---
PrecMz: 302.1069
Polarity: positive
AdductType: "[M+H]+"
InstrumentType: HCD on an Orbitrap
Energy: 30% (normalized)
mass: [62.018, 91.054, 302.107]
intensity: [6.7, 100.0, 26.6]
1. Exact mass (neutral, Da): 301.0997
2. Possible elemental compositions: C14H15N5OS (-0.4 ppm), C8H14F3N5O4 (-0.5 ppm), C8H18Cl2FN7 (+3.8 ppm), C9H19NO10 (-4.2 ppm), C11H22ClFNO3P (-4.5 ppm); 19 CHNOPSFCl formulas within 5 ppm
3. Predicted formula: C14H15N5OS
4. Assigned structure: Nc1ncn(Cc2ccccc2)c2nc(SCCO)nc1-2
